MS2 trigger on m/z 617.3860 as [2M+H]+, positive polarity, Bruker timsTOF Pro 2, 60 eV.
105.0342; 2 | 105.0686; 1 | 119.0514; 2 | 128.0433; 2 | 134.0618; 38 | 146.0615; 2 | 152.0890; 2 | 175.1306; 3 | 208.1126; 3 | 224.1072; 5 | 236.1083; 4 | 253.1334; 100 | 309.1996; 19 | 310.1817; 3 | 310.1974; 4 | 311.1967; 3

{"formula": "C20H24N2O", "fragments": "309.1996 C20H25N2O+; 236.1083 C16H14NO+; 134.0618 C8H8NO+", "groups": "amide, primary amine, benzene ring", "smiles": "CC(C)(C)c1ccc2c(c1)CCN2C(=O)c1ccc(CN)cc1"}
